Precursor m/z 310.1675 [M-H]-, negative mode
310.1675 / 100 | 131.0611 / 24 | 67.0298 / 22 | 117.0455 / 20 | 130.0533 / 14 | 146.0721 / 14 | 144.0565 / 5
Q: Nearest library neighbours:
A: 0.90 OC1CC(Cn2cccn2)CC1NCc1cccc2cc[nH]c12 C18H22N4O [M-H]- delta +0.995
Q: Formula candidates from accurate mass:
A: C9H23ClFN9 (-0.4 ppm), C17H21N5O (+0.5 ppm), C13H26FNO6 (+1.2 ppm), C14H30FNOS2 (-1.6 ppm), C12H21F4N5 (+4.7 ppm); 10 CHNOPSFCl formulas within 5 ppm
Q: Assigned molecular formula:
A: C17H21N5O
Q: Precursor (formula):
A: C17H20N5O-
Q: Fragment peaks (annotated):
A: 131.0611 C8H7N2-, 117.0455 C7H5N2-, 67.0298 C3H3N2-
Q: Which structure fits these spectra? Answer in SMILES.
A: OC1CC(Cn2cccn2)CC1NCc1cccc2cn[nH]c12
Q: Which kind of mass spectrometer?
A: Orbitrap ID-X
Q: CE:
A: NCE 20/45/60 merged
